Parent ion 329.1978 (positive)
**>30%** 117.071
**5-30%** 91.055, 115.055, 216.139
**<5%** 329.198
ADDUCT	[M+H]+
FORMULA	C18H24N4O2
PRECURSOR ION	C18H25N4O2+
FRAGMENTS	117.071 C9H9+; 115.055 C9H7+; 91.055 C7H7+
SMILES	CCn1c(C2CC(OC)CN2CC=Cc2ccccc2)n[nH]c1=O
INSTRUMENT	Bruker timsTOF Pro 2
COLLISION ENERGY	20/40/60 eV combined
CCS	182.0
